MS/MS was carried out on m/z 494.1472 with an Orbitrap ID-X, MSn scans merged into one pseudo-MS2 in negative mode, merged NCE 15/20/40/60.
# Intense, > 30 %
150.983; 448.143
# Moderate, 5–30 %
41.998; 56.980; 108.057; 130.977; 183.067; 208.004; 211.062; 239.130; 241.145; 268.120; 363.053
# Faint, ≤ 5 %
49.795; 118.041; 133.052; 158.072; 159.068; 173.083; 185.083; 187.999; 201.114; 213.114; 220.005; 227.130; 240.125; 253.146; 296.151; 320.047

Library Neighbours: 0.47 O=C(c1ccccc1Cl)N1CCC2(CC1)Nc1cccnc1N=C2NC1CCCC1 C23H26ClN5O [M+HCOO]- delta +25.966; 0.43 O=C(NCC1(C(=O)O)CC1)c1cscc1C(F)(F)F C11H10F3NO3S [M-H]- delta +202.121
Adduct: [M+HCOO]-
Formula: C21H22F3N5OS
Neutral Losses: CH2O2 (formic acid from the adduct) to 448.143
Groups: amide, pyridine, pyrrolidine, thiophene, trifluoromethyl
Smiles: O=C(c1ccc(C(F)(F)F)s1)N1CCC2(C1)Nc1cccnc1N=C2NC1CCCC1
